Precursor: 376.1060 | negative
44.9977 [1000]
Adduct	[M+HCOO]-
Neutral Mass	331.1081
Formula	C15H14FN5O3
Smiles	Cc1c(N2C(=O)C3CC(O)CN3C2=O)nnn1-c1ccc(F)cc1
Instrument	Orbitrap ID-X
Collision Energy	NCE 15
